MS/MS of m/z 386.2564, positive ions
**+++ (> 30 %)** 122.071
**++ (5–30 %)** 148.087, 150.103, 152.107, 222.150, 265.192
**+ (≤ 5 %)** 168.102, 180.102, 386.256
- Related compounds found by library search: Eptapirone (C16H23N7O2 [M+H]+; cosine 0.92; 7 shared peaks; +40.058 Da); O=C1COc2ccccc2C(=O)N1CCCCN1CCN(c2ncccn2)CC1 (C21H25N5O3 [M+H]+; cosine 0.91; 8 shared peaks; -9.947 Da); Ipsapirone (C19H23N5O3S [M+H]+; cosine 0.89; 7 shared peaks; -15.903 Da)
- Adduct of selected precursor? [M+H]+
- Possible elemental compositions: C18H32FN5O3 (+0.5 ppm), C15H33F2N5O4 (-2.4 ppm), C13H36ClN9S (-3.0 ppm), C21H31N5O2 (+3.5 ppm); 14 CHNOPSFCl formulas within 5 ppm
- Formula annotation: C21H31N5O2
- Annotated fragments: 150.103 C8H12N3+, 148.087 C8H10N3+, 122.071 C6H8N3+
- Mass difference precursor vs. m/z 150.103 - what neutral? C13H20N2O2
- Any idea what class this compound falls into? Piperazines
- What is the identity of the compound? buspirone
- Please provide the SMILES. O=C1CC2(CCCC2)CC(=O)N1CCCCN1CCN(c2ncccn2)CC1
- Instrument: Orbitrap ID-X
- Collision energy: NCE 45
